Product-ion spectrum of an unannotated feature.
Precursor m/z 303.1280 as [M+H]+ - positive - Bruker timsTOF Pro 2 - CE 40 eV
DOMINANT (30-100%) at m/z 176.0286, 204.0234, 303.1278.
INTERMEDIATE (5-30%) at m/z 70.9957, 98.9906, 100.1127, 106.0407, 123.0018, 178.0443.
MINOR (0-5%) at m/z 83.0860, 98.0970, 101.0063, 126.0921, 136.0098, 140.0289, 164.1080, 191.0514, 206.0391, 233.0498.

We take [M+H]+, so the intact neutral weighs 303.1280 - 1.0073 = 302.1207 Da.
Q: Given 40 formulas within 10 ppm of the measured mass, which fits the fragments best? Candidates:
C10H21F2N2O4P +0.1 ppm, 84%
C15H18N4OS +2.0 ppm, 100%
C12H16F2N4O3 +5.5 ppm, 88%
Result: C15H18N4OS explains the most MS/MS signal at +2.0 ppm, RDBE 9.
Key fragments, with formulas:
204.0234 C9H6N3OS+, loss of C6H13N
178.0443 C8H8N3S+, loss of C7H11NO
176.0286 C8H6N3S+, loss of C7H13NO
123.0018 C5H3N2S+, loss of C10H16N2O
100.1127 C6H14N+, loss of C9H5N3OS
Candidate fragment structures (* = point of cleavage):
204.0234 *C(=O)c1sc(-c2ncccn2)nc1C
178.0443 *c1sc(-c2ncccn2)nc1C
176.0286 *c1sc(-c2ncccn2)nc1C
100.1127 *N1CCC(CC)C1
Conclusion: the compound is c1(-c2nc(C)c(C(=O)N3CCC(CC)C3)s2)ncccn1, formula C15H18N4OS.
